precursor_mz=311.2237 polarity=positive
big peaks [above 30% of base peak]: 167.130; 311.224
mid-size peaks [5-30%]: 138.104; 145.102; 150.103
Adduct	[M+H]+
Formula	C19H26N4
Fragments	167.130 C8H15N4+, 150.103 C8H12N3+, 145.102 C11H13+, 138.104 C7H12N3+
Groups	secondary amine, benzene ring
Smiles	c1ccc2c(c1)CCCCC2NCc1nnc2n1CCCCC2
Instrument	Bruker timsTOF Pro 2
Collision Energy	20 eV
Ccs	173.5
